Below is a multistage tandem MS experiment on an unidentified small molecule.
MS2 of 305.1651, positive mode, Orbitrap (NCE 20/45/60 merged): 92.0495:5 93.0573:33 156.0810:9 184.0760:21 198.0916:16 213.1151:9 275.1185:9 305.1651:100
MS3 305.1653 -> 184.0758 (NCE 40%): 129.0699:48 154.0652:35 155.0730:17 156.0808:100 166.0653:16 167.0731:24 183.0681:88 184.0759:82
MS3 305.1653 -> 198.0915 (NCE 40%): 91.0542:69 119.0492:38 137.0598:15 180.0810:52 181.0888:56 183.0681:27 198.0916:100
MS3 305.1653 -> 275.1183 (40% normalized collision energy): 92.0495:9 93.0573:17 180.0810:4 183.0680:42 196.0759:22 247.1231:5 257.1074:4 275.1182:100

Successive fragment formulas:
C20H21N2O+ -(C8H11N)-> C12H10NO+
C20H21N2O+ -(C7H9N)-> C13H12NO+
C20H21N2O+ -(C2H6)-> C18H15N2O+
Adduct	[M+H]+
Formula	C20H20N2O
Class	Pyridines and derivatives
Smiles	c1(C=C2CC(CC)CC(=Cc3cccnc3)C2=O)cccnc1
